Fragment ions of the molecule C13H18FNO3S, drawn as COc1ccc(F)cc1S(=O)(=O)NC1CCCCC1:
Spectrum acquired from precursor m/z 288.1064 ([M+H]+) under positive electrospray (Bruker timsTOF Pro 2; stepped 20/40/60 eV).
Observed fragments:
75.0236 (10), 77.0390 (11), 83.0854 (4), 95.0296 (53), 97.0456 (20), 110.0174 (5), 113.0406 (4), 125.0407 (3), 141.0353 (8), 189.0019 (100), 206.0286 (18)
